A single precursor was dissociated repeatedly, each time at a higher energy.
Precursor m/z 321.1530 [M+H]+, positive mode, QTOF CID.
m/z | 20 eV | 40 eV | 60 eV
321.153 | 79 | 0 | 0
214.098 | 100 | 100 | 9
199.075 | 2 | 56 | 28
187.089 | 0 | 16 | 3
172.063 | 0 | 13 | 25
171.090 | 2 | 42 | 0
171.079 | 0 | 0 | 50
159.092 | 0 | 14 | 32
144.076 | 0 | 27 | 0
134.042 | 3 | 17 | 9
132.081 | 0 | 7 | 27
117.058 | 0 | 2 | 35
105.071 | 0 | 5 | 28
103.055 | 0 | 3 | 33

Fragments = 214.098 C12H12N3O+; 199.075 C11H9N3O+; 159.092 C10H11N2+; 134.042 C5H6F2NO+
Formula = C16H18F2N4O
Smiles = Cc1ccc(-n2cc(NC(=O)N3CCC(F)(F)C3)cn2)c(C)c1
Name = N-[1-(2,4-dimethylphenyl)-1H-pyrazol-4-yl]-3,3-difluoropyrrolidine-1-carboxamide
